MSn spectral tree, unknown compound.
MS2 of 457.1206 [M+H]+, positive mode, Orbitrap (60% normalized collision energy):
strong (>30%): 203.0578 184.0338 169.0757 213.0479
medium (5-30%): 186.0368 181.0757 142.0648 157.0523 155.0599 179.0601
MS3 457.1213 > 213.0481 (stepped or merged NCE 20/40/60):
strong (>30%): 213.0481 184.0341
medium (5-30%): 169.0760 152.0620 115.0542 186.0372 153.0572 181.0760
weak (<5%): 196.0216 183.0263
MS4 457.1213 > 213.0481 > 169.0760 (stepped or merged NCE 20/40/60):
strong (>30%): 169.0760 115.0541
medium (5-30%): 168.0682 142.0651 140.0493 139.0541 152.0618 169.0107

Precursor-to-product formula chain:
C21H22ClN6O2S+ -(C9H13ClN4O2)-> C12H9N2S+ -(CS)-> C11H9N2+
Formula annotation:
C21H21ClN6O2S
Propose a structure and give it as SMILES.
CCCCc1nc(Cl)c(C(=O)OC)n1Cc1ccc(-c2ccccc2-c2nn[nH]n2)s1
